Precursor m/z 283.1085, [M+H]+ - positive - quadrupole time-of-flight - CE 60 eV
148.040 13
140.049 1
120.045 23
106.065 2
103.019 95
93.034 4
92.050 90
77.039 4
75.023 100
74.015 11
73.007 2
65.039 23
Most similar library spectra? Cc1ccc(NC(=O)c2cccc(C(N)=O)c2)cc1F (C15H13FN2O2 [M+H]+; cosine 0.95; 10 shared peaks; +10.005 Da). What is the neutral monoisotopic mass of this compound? 282.1004. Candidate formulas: C11H17F3N2OS (-0.5 ppm), C16H14N2O3 (+2.8 ppm), C12H18F3O2P (+5.6 ppm), C9H11FN8O2 (+8.2 ppm), C13H18N2O3S (-9.2 ppm); 32 CHNOPSFCl formulas within 10 ppm. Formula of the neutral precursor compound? C16H14N2O3. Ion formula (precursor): C16H15N2O3+. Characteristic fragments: 77.039 = phenyl. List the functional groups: amide; benzene ring. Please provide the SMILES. NC(=O)c1cccc(C(=O)N2CCOc3ccccc32)c1.
